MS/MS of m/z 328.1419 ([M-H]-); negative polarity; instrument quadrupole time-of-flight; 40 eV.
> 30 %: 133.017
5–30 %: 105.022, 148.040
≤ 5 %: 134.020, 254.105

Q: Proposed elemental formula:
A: C16H19N5O3
Q: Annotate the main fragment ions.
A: 148.040 C8H6NO2-, 133.017 C5HN4O-, 105.022 C4HN4-
Q: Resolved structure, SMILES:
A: COc1cc(C#N)ccc1OCC(=O)Nc1nc(C(C)C)nn1C
